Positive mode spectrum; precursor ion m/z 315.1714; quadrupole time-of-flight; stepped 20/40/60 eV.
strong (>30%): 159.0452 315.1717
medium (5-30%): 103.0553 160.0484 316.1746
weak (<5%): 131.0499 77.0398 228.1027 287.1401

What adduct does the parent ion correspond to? [M+H]+
Formula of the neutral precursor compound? C18H22N2O3
Annotate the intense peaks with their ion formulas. 159.0452 C10H7O2+, 131.0499 C9H7O+, 103.0553 C8H7+
Peaks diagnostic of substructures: 77.0398 = phenyl
Molecular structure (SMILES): Cc1oc2ccccc2c1C(=O)N1CCC(N2CCOCC2)C1
